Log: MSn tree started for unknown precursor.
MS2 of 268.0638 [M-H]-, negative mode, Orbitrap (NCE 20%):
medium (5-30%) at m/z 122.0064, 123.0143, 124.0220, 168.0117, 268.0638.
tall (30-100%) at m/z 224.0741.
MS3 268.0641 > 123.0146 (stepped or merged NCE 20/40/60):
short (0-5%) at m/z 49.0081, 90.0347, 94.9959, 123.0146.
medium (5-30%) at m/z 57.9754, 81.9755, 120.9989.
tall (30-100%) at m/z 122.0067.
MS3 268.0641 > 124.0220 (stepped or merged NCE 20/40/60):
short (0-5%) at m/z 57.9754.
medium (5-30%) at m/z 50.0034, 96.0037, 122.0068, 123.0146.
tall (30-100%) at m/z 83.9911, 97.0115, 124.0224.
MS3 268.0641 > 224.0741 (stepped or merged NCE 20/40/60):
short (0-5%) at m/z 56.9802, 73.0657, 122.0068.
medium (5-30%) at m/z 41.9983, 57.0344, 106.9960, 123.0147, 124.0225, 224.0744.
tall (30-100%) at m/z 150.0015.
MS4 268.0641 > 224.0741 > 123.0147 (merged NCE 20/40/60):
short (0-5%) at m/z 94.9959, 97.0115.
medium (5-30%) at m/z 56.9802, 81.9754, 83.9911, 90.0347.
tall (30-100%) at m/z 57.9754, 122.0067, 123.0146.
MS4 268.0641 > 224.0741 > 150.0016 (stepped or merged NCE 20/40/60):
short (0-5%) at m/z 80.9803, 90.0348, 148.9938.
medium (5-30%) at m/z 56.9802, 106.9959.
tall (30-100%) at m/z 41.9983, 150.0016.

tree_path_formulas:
C12H14NO4S- -(C6H9O4)-> C6H5NS-
C12H14NO4S- -(C6H8O4)-> C6H6NS-
C12H14NO4S- -(CO2)-> C11H14NO2S- -(C5H9O2)-> C6H5NS-
C12H14NO4S- -(CO2)-> C11H14NO2S- -(C4H10O)-> C7H4NOS-
FORMULA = C12H15NO4S
SMILES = CC(C)(C)OC(=O)N1CCc2sc(C(=O)O)cc21
